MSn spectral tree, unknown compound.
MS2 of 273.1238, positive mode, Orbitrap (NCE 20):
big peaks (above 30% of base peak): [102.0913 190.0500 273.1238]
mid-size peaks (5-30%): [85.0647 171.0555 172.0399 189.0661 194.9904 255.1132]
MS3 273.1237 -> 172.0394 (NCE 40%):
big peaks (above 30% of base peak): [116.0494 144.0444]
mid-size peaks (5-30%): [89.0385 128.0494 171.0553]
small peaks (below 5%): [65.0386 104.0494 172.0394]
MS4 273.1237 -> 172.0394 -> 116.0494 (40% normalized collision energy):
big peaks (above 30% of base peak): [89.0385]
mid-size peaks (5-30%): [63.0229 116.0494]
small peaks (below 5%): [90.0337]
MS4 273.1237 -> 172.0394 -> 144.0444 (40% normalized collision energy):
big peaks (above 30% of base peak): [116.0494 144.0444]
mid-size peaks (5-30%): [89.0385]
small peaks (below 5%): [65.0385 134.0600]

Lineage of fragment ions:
C15H17N2O3+ -(C5H11NO)-> C10H6NO2+ -(C2O2)-> C8H6N+
C15H17N2O3+ -(C5H11NO)-> C10H6NO2+ -(CO)-> C9H6NO+
{"adduct": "[M+H]+", "formula": "C15H16N2O3", "smiles": "O=C(NCC1CCCO1)c1c[nH]c2ccccc2c1=O"}
